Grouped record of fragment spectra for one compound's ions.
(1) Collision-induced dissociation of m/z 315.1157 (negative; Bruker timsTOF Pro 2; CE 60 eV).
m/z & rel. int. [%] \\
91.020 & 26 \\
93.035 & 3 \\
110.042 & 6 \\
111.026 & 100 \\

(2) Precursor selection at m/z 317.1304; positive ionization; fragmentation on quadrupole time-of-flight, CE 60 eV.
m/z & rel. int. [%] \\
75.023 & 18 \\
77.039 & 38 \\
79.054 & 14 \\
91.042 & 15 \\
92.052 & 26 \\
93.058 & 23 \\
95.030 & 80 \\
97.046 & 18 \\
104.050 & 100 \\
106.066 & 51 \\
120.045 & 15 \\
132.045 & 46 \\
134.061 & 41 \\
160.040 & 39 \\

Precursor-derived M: 316.1230 from 315.1157 as [M-H]-; 316.1231 from 317.1304 as [M+H]+.
Which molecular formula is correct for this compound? C17H17FN2O3. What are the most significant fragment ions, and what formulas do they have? from the [M+H]+ precursor, 160.040 C9H6NO2+, 95.030 C6H4F+, 93.058 C6H7N+, 77.039 C6H5+, 75.023 C6H3+. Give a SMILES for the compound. CCNC(=O)c1cccc(NC(=O)COc2cccc(F)c2)c1.
